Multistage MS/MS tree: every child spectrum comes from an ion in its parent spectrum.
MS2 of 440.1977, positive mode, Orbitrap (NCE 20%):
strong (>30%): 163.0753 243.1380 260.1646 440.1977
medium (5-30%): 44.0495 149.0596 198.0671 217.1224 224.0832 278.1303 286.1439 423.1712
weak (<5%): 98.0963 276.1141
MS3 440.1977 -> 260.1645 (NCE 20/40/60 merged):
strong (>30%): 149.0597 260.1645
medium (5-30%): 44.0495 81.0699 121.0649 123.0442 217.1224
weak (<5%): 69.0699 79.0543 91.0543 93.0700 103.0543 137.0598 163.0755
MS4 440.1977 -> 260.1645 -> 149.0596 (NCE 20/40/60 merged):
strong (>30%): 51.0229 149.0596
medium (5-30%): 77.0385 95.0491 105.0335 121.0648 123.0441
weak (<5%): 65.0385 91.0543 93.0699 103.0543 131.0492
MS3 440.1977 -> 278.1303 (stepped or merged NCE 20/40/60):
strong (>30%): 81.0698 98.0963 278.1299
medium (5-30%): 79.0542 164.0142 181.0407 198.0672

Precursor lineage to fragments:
C24H27FN3O4+ -(C8H5FN2O2)-> C16H22NO2+ -(C7H13N)-> C9H9O2+
C24H27FN3O4+ -(C10H10O2)-> C14H17FN3O2+
1. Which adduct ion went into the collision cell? [M+H]+
2. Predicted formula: C24H26FN3O4
3. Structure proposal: CC1c2cc3c(cc2C2(CCCC2)CN1C(=O)Nc1ccc(F)c(C(N)=O)c1)OCCO3
